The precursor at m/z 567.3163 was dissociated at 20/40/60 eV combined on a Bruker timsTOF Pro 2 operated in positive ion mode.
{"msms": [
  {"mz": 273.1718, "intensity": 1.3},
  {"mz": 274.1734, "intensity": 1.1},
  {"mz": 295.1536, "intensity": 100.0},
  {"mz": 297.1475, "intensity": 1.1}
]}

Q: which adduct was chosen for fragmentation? [2M+Na]+. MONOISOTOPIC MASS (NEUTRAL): 272.1637. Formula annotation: C15H20N4O. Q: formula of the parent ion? C30H40N8NaO2+. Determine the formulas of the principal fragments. 295.1536 C15H20N4NaO+.
